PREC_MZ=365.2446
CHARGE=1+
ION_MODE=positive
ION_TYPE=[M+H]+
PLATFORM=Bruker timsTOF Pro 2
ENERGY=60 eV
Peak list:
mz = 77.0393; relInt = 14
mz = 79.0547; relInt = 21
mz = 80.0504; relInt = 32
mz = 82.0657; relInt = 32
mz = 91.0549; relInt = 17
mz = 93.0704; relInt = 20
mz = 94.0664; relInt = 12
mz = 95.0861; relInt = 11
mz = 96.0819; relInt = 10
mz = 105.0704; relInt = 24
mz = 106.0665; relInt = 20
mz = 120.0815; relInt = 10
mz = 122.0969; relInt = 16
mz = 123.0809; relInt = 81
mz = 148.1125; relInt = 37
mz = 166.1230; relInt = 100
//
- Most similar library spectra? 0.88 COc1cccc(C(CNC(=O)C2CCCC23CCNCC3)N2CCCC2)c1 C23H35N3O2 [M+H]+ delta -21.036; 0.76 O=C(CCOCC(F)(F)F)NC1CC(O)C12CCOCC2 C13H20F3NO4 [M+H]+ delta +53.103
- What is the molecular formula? C20H32N2O4
- Write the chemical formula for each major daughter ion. 166.1230 C10H16NO+, 148.1125 C10H14N+, 123.0809 C8H11O+, 106.0665 C7H8N+, 105.0704 C8H9+, 82.0657 C5H8N+, 80.0504 C5H6N+, 79.0547 C6H7+
- Contained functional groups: ester; amide; methoxy; secondary amine; piperidine
- Name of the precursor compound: methyl 1-[({8-azaspiro[4.5]decan-1-yl}formamido)methyl]-6-oxaspiro[2.5]octane-1-carboxylate
- Identify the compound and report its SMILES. COC(=O)C1(CNC(=O)C2CCCC23CCNCC3)CC12CCOCC2
